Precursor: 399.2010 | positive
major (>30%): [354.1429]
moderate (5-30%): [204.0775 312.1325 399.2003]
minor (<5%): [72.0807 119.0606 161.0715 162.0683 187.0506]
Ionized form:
[M+H]+
Which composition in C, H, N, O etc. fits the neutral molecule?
C19H25F3N4O2
Top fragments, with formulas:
354.1429 C17H19F3N3O2+; 312.1325 C15H17F3N3O+; 204.0775 C10H10N3O2+
From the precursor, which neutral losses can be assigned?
C2H7N (dimethylamine or ethylamine) to 354.1429
What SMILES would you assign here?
CN(C)CCn1c(=O)[nH]c2ccc(C(=O)NC3CCC(C(F)(F)F)CC3)cc21
Instrument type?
Bruker timsTOF Pro 2
Energy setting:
40 eV
CCS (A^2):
206.3
